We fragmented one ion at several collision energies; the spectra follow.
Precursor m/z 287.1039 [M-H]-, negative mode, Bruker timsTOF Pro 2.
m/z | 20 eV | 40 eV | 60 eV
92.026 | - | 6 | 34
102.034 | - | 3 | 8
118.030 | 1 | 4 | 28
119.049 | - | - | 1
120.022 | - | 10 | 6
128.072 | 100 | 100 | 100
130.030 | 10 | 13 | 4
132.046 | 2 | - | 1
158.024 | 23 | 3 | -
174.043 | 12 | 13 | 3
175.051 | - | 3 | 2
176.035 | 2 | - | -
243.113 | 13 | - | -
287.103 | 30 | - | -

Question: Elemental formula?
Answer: C15H16N2O4
Question: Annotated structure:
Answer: O=C(O)C1CCCN(C(=O)Cc2noc3ccccc23)C1
